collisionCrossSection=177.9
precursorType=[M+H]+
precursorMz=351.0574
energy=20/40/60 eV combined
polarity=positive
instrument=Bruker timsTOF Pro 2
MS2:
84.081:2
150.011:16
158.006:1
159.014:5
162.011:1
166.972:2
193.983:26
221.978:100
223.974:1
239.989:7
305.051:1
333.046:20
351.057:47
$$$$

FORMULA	C16H15ClN2O3S
SMILES	O=C(O)C1CCCN(C(=O)c2csc(-c3ccc(Cl)cc3)n2)C1
